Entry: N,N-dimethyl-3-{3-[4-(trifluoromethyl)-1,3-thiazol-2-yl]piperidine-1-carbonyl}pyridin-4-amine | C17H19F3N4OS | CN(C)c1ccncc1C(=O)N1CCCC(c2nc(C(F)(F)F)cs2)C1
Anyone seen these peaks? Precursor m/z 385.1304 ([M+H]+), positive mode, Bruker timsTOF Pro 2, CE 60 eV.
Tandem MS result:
strong (>30%): 121.0768 149.0717 [C8H9N2O+]
medium (5-30%): 78.0350 92.0501 93.0526 94.0657 119.0610 133.0766 [C8H9N2+]
Collision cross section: 179.5
